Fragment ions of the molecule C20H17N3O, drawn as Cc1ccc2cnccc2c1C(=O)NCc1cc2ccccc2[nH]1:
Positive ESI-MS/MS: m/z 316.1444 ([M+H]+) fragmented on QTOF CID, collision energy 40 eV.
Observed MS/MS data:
130.0660	357 = C9H8N+
142.0659	344 = C10H8N+
170.0609	1000 = C11H8NO+
187.0874	691 = C11H11N2O+
CCS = 174.4
